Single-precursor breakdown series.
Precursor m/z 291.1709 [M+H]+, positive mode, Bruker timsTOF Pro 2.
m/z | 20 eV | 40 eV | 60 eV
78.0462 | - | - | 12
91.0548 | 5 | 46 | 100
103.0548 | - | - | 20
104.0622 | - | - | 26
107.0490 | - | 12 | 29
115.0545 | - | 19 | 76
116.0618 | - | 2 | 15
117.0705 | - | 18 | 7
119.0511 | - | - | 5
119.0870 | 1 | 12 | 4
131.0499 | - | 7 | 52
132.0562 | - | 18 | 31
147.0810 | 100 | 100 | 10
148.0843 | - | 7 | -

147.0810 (C10H11O+) rules the low-energy spectrum, and 91.0548 (C7H7+) rules the high-energy one.
1. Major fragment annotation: 147.0810 C10H11O+, 132.0562 C9H8O+, 131.0499 C9H7O+, 119.0870 C9H11+, 117.0705 C9H9+, 116.0618 C9H8+, 115.0545 C9H7+, 107.0490 C7H7O+
2. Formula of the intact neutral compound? C16H22N2O3
3. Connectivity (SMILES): COc1ccccc1C=CCN1CCOC(C)C1C(N)=O
